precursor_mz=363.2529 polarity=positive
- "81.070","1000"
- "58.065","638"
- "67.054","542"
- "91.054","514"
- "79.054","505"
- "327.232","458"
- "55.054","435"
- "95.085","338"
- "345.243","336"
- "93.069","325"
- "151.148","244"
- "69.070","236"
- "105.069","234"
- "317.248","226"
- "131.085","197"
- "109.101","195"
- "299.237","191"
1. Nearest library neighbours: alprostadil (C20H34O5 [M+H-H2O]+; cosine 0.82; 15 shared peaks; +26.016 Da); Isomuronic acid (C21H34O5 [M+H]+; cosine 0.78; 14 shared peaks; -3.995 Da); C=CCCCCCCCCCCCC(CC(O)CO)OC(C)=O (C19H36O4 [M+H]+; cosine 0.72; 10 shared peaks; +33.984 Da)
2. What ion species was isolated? [M+H-H2O]+
3. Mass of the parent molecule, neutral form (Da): 380.2563
4. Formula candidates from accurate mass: C22H36O5 (-0.2 ppm), C15H36N6O3S (-2.0 ppm), C23H37FOS (+3.3 ppm); 14 CHNOPSFCl formulas within 5 ppm
5. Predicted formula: C22H36O5
6. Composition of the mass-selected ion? C22H35O4+
7. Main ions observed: 327.232 C22H31O2+; 91.054 C7H7+; 81.070 C6H9+; 79.054 C6H7+; 67.054 C5H7+
8. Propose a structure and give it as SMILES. C(=CC(O)CC(C)CCCC)C1C(O)CC(=O)C1CCCCC=CC(=O)O
9. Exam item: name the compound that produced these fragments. Limaprost
10. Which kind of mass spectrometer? Orbitrap ID-X, MSn scans merged into one pseudo-MS2
11. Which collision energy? merged NCE 15/20/40/60
